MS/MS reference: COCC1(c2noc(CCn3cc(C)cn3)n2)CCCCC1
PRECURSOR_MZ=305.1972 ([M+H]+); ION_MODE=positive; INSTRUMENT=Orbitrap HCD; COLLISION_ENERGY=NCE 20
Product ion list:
# weak (≤ 5 %)
137.1076 / 191.1183
# medium (5–30 %)
169.1340 / 170.1180 / 95.0856 / 83.0604
# strong (> 30 %)
223.1446
